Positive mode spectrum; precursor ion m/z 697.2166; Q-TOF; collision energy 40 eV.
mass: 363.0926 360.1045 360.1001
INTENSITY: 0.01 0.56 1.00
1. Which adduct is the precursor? [2M+Na]+
2. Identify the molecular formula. C17H17F2NO4
3. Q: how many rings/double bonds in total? 9
